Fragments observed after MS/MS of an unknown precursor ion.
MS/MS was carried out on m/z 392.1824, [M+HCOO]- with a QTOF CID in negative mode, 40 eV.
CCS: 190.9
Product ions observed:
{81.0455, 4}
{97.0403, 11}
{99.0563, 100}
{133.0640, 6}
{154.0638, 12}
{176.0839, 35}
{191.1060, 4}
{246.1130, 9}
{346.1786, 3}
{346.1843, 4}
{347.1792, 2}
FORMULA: C18H25N3O4
SMILES: COc1ccc(C2(CNC(=O)N3CCNC(=O)C3)CCOCC2)cc1
